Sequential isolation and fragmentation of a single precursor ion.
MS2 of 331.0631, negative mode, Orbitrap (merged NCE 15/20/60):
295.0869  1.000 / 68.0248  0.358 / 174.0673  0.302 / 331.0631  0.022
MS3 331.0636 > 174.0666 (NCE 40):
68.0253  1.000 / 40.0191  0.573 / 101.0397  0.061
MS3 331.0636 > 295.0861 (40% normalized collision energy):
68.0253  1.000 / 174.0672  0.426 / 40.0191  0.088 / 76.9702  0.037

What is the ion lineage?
C12H16ClN4O3S- -(C3H8ClNO2S)-> C9H8N3O-
C12H16ClN4O3S- -(ClH)-> C12H15N4O3S-
Adduct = [M+Cl]-
Formula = C12H16N4O3S
Smiles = CS(=O)(=O)NCCn1cc(C(O)c2ccccc2)nn1
